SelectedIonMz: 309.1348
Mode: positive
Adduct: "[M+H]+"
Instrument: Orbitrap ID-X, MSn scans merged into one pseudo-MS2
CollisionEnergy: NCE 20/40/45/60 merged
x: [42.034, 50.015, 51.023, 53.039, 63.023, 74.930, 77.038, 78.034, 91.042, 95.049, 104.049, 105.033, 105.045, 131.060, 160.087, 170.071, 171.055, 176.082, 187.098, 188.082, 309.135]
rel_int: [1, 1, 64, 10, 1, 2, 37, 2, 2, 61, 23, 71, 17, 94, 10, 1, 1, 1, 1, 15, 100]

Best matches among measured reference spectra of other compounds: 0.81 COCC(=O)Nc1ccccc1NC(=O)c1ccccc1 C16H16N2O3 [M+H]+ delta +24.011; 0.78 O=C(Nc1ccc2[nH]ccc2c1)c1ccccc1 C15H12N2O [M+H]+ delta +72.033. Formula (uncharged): C17H16N4O2. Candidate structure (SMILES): NC(=O)Cn1c(CNC(=O)c2ccccc2)nc2ccccc21.
